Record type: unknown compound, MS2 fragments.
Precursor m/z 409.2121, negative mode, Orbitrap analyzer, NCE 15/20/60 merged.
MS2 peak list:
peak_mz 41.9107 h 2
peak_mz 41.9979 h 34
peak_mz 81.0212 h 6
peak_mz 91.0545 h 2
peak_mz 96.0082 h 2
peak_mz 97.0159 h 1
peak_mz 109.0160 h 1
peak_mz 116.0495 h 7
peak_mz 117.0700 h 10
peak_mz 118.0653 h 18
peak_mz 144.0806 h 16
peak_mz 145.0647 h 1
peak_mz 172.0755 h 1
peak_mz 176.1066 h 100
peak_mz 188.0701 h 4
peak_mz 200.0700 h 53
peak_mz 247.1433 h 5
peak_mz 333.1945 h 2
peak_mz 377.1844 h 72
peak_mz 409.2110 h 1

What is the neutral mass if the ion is [M-H]-? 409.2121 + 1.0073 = 410.2194 Da.
A 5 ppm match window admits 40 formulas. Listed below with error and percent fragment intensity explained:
C18H31N6O3P -0.4 ppm, 78%
C22H32F2N2OS -2.4 ppm, 79%
C24H30N2O4 -2.9 ppm, 99%
C20H26N8O2 +3.7 ppm, 78%
C17H30N8O2S -4.6 ppm, 99%
Tied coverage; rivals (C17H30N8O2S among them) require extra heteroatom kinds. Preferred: C24H30N2O4, -2.9 ppm, RDBE 11.
Sub-formulas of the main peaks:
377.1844 C23H25N2O3-, loss of methanol (CH4O)
200.0700 C12H10NO2-, loss of C12H19NO2
176.1066 C11H14NO-, loss of C13H15NO3
144.0806 C10H10N-, loss of C14H19NO4
118.0653 C8H8N-, loss of C16H21NO4
117.0700 C9H9-, loss of C15H20N2O4
41.9979 CNO-, loss of C23H29NO3; cyanate
Suggested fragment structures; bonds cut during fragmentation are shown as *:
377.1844 *C(=O)C(Cc1ccccc1)NC(=O)CCNC(=O)c1ccc(C(C)(C)C)cc1
200.0700 *CCC(=O)NC(Cc1ccccc1)C(*)=O
176.1066 *NC(=O)c1ccc(C(C)(C)C)cc1
118.0653 *NC(*)Cc1ccccc1
Assigned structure COC(=O)C(Cc1ccccc1)NC(=O)CCNC(=O)c1ccc(C(C)(C)C)cc1; molecular formula C24H30N2O4.
